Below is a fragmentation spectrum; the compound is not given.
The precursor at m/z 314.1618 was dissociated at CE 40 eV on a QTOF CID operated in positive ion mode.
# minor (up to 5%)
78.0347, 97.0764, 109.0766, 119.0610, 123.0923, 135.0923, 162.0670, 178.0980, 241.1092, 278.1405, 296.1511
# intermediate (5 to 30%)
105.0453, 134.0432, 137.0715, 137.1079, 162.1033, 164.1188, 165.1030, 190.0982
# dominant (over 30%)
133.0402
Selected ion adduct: [M+H]+
Monoisotopic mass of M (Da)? 313.1539
Write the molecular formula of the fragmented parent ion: C16H20N5O2+
What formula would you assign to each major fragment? 190.0982 C10H12N3O+; 165.1030 C9H13N2O+; 133.0402 C7H5N2O+
Can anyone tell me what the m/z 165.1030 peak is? C9H13N2O+
What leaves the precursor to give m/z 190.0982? C6H8N2O
Formula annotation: C16H19N5O2
Ring/double-bond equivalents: 10
Which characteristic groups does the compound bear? amide, nitrile, imidazole
Structure, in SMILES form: CCn1ccnc1C1OCCC1NC(=O)c1cc(C#N)cn1C
